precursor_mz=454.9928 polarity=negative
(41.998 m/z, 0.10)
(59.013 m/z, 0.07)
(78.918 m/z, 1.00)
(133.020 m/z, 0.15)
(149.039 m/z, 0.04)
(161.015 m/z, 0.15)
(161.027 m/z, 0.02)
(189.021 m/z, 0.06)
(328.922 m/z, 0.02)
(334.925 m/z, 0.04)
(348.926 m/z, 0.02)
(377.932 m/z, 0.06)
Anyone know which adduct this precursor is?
[M-H]-
Mass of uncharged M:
456.0000
Anyone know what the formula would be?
C17H15BrClFN4O3
Major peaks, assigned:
78.918 Br-, 59.013 C2H3O2-, 41.998 CNO-
Telltale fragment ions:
78.918 = bromide, 41.998 = cyanate
Structure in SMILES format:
Cn1cnc2c(F)c(Nc3ccc(Br)cc3Cl)c(C(=O)NOCCO)cc21
Compound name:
Selumetinib
Instrument:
Orbitrap ID-X
Collision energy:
60% (normalized)
